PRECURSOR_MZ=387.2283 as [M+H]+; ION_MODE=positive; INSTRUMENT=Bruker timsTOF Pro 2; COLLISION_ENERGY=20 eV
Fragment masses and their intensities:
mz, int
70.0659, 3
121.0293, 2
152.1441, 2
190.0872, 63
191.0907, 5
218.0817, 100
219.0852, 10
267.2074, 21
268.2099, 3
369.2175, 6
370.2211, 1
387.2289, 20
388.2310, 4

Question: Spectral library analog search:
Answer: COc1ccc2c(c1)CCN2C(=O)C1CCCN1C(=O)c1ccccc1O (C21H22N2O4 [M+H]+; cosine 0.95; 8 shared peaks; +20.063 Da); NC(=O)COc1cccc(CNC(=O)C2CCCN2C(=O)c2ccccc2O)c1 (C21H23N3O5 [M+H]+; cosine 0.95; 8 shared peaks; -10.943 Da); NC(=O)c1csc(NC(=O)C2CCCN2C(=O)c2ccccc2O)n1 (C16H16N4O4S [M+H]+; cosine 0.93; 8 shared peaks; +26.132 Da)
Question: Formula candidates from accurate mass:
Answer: C22H30N2O4 (+1.2 ppm), C25H29F3 (-2.9 ppm), C14H35ClN6O2S (-5.3 ppm); 59 CHNOPSFCl formulas within 10 ppm
Question: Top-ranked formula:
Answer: C22H30N2O4
Question: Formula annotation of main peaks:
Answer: 369.2175 C22H29N2O3+, 267.2074 C15H27N2O2+, 218.0817 C12H12NO3+, 190.0872 C11H12NO2+, 70.0659 C4H8N+
Question: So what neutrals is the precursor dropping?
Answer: H2O (water) to 369.2175
Question: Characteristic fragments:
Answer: 70.0659 = pyrrolinium (proline/pyrrolidine immonium)
Question: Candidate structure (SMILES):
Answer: CC1(C)CN(C(=O)C2CCCN2C(=O)c2ccccc2O)CC2(CCCC2)O1
